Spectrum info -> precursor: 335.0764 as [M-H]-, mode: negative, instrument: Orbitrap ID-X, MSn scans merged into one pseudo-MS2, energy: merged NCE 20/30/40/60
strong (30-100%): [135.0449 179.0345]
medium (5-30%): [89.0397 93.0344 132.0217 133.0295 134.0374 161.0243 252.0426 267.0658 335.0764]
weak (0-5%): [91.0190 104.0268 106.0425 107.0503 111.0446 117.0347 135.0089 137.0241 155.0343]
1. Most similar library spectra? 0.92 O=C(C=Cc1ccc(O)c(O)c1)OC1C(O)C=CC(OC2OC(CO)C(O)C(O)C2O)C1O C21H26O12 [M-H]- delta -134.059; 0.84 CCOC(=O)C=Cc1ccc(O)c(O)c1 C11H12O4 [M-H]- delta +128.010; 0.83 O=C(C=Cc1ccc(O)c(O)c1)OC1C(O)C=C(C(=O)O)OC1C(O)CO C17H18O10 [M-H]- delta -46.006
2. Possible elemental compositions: C10H14F6N4S (-2.0 ppm), C16H16O8 (-2.5 ppm), C19H19Cl2F (-3.3 ppm); 48 CHNOPSFCl formulas within 5 ppm
3. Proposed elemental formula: C16H16O8
4. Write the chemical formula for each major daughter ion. 179.0345 C9H7O4-, 161.0243 C9H5O3-, 135.0449 C8H7O2-
5. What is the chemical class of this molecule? Phenylpropanoids and polyketides > Cinnamic acids and derivatives
6. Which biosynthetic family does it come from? Shikimates and Phenylpropanoids > Phenylpropanoids (C6-C3) > Cinnamic acids and derivatives
7. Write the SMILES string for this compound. OC1C(O)C=C(C(=O)O)CC1OC(=O)C=Cc1ccc(O)c(O)c1
8. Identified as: 5-O-Caffeoylshikimic acid
